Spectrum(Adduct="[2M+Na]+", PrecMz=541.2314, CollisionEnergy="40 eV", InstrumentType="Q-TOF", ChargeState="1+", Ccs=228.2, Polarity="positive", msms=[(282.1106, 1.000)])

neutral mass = 259.1208
formula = C15H17NO3
